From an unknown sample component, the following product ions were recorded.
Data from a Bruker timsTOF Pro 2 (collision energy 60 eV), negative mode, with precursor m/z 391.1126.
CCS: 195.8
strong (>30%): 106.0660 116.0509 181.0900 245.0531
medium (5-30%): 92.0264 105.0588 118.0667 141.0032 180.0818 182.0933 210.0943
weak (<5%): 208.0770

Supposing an [M-H]- ion, M works out to 391.1126 + 1.0073 = 392.1199 Da.
With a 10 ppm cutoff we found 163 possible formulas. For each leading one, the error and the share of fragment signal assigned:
C12H16ClF3N10 -0.3 ppm, 100%
C20H14F2N6O +0.4 ppm, 100%
C15H20N8OS2 -0.7 ppm, 100%
C22H20N2O3S +1.1 ppm, 100%
C14H16N8O6 +1.5 ppm, 100%
Spectrum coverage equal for C22H20N2O3S and C14H16N8O6. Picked C22H20N2O3S, +1.1 ppm, RDBE 14.
The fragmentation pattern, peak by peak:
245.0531 C13H11NO2S-, loss of C9H8NO
208.0770 C14H10NO-, loss of C8H9NO2S
180.0818 C13H10N-, loss of C9H9NO3S
141.0032 C6H5O2S-, loss of C16H14N2O
118.0667 C8H8N-, loss of C14H11NO3S
116.0509 C8H6N-, loss of C14H13NO3S
106.0660 C7H8N-, loss of C15H11NO3S
105.0588 C7H7N-, loss of C15H12NO3S
What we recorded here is 4-(2,3-dihydro-1H-indole-1-carbonyl)-N-(4-methylphenyl)benzene-1-sulfonamide, with formula C22H20N2O3S and SMILES Cc1ccc(NS(=O)(=O)c2ccc(C(=O)N3CCc4ccccc43)cc2)cc1.
